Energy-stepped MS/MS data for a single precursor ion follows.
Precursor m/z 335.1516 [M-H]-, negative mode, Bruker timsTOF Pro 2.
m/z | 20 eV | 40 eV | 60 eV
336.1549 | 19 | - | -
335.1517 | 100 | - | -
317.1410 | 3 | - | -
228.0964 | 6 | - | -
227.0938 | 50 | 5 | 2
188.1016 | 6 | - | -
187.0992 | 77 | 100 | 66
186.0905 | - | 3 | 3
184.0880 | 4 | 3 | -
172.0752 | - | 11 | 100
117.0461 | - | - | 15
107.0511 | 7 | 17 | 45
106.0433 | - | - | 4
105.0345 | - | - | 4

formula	C19H20N4O2
smiles	CCc1n[nH]c(-c2ccccc2NC(=O)COc2ccc(C)cc2)n1
name	N-[2-(3-ethyl-1H-1,2,4-triazol-5-yl)phenyl]-2-(4-methylphenoxy)acetamide
